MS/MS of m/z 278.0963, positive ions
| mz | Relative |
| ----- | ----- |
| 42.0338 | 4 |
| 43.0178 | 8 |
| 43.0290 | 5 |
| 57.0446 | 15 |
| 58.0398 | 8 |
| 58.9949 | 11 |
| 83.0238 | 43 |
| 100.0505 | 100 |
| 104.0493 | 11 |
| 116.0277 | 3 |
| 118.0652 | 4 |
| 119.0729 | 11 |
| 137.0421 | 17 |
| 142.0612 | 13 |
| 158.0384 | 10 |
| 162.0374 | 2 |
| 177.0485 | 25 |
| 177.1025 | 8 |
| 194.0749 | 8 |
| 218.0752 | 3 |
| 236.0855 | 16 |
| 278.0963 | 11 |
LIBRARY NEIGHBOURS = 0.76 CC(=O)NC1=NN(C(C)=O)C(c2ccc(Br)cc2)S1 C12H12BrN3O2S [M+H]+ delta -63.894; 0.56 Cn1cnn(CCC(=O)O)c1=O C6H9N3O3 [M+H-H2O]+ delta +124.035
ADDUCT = [M+H]+
CANDIDATE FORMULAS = C13H15N3O2S (+1.9 ppm), C12H17ClFNO3 (+3.3 ppm), C8H16ClN7S (+5.0 ppm); 18 CHNOPSFCl formulas within 5 ppm
FORMULA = C13H15N3O2S
FRAGMENTS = 177.0485 C9H9N2S+; 100.0505 C3H6N3O+; 83.0238 C3H3N2O+
CLASS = Benzenoids > Benzene and substituted derivatives
SMILES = CC(=O)NC1=NN(C(C)=O)C(C)(c2ccccc2)S1
INSTRUMENT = Orbitrap ID-X
COLLISION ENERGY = NCE 20/30/60 merged
